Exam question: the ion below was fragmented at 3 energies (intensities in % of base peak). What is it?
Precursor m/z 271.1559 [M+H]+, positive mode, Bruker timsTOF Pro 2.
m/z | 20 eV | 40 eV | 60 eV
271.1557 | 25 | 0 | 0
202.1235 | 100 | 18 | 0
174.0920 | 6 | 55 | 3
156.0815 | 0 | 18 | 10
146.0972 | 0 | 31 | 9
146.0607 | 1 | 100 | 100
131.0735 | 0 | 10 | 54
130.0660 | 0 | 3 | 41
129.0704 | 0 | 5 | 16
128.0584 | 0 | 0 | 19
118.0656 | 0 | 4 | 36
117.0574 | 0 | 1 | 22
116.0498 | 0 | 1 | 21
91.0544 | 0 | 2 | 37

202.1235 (C13H16NO+) rules the low-energy spectrum, and 146.0607 (C9H8NO+) rules the high-energy one.
formula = C15H18N4O
smiles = Cc1cccc2c1N(C(=O)CCn1cncn1)CCC2
name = 1-(8-methyl-1,2,3,4-tetrahydroquinolin-1-yl)-3-(1H-1,2,4-triazol-1-yl)propan-1-one
